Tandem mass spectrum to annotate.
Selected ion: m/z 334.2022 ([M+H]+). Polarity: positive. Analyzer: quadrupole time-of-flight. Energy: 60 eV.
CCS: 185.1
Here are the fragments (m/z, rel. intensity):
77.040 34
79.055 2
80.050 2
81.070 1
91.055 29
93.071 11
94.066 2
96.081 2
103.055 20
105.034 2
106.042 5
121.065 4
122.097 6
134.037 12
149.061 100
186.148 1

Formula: C19H27NO4
Smiles: CCOC1CC(O)C12CCN(C(=O)c1ccc(CC)cc1O)CC2
Name: 3-ethoxy-7-(4-ethyl-2-hydroxybenzoyl)-7-azaspiro[3.5]nonan-1-ol
